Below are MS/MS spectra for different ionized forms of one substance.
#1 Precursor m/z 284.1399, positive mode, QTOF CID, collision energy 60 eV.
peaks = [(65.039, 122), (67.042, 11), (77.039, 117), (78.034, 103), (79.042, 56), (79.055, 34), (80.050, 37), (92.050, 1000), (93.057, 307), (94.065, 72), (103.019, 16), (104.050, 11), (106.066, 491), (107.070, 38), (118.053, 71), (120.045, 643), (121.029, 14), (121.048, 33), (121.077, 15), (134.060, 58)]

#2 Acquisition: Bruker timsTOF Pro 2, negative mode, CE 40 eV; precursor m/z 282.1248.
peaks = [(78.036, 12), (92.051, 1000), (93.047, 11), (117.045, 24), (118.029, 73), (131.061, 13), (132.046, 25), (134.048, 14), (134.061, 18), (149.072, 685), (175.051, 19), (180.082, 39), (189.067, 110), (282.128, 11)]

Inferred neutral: 283.1326 from 284.1399 as [M+H]+; 283.1321 from 282.1248 as [M-H]-
{"formula": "C16H17N3O2", "fragments": "from the [M+H]+ precursor, 120.045 C7H6NO+, 106.066 C7H8N+, 92.050 C6H6N+, 78.034 C5H4N+, 77.039 C6H5+", "smiles": "CNC(=O)c1ccc(NC(=O)CCc2cccnc2)cc1"}
